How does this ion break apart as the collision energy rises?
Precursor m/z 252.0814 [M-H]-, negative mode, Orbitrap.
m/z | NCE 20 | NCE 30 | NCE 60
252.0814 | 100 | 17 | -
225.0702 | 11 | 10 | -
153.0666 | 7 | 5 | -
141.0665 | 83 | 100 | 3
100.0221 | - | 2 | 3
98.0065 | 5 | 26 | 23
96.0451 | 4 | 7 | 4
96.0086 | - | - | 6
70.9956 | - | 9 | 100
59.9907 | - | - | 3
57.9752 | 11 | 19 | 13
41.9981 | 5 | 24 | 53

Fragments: 225.0702 C10H13N2O2S-, 141.0665 C6H9N2O2-, 98.0065 C4H4NS-, 41.9981 CNO-
Formula: C11H15N3O2S
Smiles: Cc1ncsc1CNC(=O)C1CCNC(=O)C1
